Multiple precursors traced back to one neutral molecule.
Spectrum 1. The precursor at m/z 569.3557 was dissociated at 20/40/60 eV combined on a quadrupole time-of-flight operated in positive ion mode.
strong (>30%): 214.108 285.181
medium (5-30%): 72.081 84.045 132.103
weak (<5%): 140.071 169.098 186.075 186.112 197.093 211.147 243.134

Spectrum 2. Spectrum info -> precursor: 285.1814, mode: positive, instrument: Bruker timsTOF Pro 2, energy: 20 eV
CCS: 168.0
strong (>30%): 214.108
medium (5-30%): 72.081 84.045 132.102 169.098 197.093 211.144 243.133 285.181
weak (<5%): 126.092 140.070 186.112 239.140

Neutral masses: 284.1742 from 569.3557 as [2M+H]+; 284.1741 from 285.1814 as [M+H]+.
Formula	C14H24N2O4
Fragments	from the [2M+H]+ precursor, 285.181 C14H25N2O4+; 214.108 C10H16NO4+; 132.103 C6H14NO2+; 84.045 C4H6NO+; 72.081 C4H10N+
Smiles	CCOC(=O)CN(CC)C(=O)C1CC(=O)N(C(C)C)C1
